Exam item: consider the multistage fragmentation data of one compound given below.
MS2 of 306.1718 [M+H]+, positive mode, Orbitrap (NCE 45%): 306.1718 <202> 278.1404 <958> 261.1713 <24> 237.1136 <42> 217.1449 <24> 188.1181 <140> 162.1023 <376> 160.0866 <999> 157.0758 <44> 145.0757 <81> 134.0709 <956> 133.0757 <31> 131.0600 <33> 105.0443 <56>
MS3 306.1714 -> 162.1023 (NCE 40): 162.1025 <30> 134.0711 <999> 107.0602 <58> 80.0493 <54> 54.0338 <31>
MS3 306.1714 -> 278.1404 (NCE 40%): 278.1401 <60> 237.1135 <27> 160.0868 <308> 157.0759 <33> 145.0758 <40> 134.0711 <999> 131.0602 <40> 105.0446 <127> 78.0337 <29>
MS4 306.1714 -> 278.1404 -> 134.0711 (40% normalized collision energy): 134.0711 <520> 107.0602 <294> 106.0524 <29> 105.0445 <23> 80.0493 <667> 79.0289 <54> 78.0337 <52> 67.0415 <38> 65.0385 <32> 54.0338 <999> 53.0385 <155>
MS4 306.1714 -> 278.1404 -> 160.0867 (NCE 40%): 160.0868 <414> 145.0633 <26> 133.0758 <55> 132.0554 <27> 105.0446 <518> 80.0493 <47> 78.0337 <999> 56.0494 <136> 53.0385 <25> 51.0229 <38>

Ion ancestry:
C18H20N5+ -(C9H8N2)-> C9H12N3+
C18H20N5+ -(C2H4)-> C16H16N5+ -(C9H8N2)-> C7H8N3+
C18H20N5+ -(C2H4)-> C16H16N5+ -(C7H6N2)-> C9H10N3+
- Molecular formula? C18H19N5
- Canonical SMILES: c1ccc2c(c1)ncn2C1CN(c2cc(C3CCC3)ncn2)C1
